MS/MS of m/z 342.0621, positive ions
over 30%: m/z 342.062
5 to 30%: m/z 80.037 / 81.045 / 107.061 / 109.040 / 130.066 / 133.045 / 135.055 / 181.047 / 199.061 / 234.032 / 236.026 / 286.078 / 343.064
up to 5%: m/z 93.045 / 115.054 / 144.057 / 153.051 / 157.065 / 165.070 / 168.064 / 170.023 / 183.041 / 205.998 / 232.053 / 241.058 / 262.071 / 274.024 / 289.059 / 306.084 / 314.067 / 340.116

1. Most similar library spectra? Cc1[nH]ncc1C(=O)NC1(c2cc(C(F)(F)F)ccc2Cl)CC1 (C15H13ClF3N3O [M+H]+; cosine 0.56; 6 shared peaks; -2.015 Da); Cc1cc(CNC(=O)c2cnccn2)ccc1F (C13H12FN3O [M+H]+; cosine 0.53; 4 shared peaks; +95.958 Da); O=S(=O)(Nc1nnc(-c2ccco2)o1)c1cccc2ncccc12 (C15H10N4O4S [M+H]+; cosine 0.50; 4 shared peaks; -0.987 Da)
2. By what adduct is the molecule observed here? [M+H]+
3. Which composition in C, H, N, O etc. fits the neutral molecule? C15H11ClF3N3O
4. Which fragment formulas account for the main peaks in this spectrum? 199.061 C10H8F3N+, 130.066 C9H8N+, 109.040 C5H5N2O+, 81.045 C4H5N2+, 80.037 C4H4N2+
5. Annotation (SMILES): O=C(NC1(c2cc(C(F)(F)F)ccc2Cl)CC1)c1ccnnc1
6. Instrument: Bruker timsTOF Pro 2
7. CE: 20/40/60 eV combined
8. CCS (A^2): 180.5
